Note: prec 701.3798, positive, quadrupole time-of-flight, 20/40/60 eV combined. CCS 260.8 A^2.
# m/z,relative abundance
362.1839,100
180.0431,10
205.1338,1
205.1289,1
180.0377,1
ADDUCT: [2M+Na]+
FORMULA: C20H25N3O2
PRECURSOR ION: C40H50N6NaO4+
GROUPS: lactam, tertiary amine, benzene ring, pyridine, piperidine
NAME: 1'-[(2-oxo-1,2-dihydroquinolin-3-yl)methyl]-[1,3'-bipiperidin]-2-one
SMILES: O=C1CCCCN1C1CCCN(Cc2cc3ccccc3[nH]c2=O)C1
